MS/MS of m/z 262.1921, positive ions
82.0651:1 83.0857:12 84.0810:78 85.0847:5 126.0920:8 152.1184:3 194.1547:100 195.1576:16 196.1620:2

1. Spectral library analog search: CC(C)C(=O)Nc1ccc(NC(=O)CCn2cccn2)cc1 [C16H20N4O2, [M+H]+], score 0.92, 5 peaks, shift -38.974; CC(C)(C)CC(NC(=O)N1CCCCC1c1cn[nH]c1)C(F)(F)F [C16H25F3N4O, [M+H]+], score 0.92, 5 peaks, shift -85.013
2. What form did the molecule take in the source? [M+H]+
3. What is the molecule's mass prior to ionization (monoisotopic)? 261.1841
4. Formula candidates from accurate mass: C12H24FN3O2 (-1.7 ppm), C15H23N3O (+2.7 ppm), C13H28NO2P (-3.6 ppm); 5 CHNOPSFCl formulas within 10 ppm
5. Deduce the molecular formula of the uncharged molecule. C15H23N3O
6. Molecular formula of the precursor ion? C15H24N3O+
7. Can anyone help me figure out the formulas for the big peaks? 194.1547 C12H20NO+, 84.0810 C5H10N+, 83.0857 C6H11+
8. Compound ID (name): 2-cyclopentyl-1-{2-[(1H-pyrazol-1-yl)methyl]pyrrolidin-1-yl}ethan-1-one
9. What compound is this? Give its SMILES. O=C(CC1CCCC1)N1CCCC1Cn1cccn1
10. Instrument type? Bruker timsTOF Pro 2
11. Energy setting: 40 eV
12. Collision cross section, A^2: 162.8
